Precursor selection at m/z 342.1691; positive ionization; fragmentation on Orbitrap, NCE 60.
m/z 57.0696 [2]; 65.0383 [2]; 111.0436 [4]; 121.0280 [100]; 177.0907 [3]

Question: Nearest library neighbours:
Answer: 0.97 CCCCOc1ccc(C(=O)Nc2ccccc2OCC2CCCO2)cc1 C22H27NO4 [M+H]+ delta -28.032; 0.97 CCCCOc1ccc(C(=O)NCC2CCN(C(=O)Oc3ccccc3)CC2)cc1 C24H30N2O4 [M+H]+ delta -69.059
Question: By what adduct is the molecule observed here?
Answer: [M+H]+
Question: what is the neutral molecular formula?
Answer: C20H23NO4
Question: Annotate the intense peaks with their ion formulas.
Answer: 177.0907 C11H13O2+, 121.0280 C7H5O2+, 111.0436 C6H7O2+
Question: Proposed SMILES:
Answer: CCCCOc1ccc(C(=O)NCC2COc3ccccc3O2)cc1
